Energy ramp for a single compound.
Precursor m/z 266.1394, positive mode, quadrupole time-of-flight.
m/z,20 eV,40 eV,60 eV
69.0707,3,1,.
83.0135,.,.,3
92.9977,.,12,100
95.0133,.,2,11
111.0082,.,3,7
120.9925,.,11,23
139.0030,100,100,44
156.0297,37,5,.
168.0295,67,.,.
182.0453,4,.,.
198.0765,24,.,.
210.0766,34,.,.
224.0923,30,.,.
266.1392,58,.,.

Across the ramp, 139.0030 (C6H3O4+) is the base peak at the low end and 92.9977 (C5HO2+) at the high end.
{"adduct": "[M+H]+", "fragments": "224.0923 C11H14NO4+, 210.0766 C10H12NO4+, 198.0765 C9H12NO4+, 168.0295 C7H6NO4+, 156.0297 C6H6NO4+, 139.0030 C6H3O4+, 120.9925 C6HO3+, 95.0133 C5H3O2+", "formula": "C14H19NO4", "smiles": "CC1CC1CN(C(=O)c1cc(C(=O)O)co1)C(C)C"}
